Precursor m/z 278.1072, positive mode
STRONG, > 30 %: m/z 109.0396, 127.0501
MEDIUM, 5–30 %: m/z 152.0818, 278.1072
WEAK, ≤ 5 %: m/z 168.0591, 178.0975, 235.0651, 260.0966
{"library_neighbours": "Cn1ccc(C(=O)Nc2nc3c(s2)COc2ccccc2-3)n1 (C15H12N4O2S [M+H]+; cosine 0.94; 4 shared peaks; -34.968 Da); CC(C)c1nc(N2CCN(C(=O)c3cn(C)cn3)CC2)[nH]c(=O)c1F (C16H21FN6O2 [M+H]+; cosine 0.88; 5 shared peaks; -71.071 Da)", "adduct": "[M+H]+", "neutral_mass": "277.0997", "candidate_formulas": "C12H15N5OS (+0.7 ppm), C8H18ClF2N3O3 (-2.0 ppm), C9H16FN5O2S (-3.4 ppm); 11 CHNOPSFCl formulas within 5 ppm", "formula": "C12H15N5OS", "fragments": "152.0818 C7H10N3O+, 109.0396 C5H5N2O+", "smiles": "Cn1ccc(C(=O)N2CCN(c3nccs3)CC2)n1", "instrument": "Orbitrap ID-X", "collision_energy": "NCE 30%"}
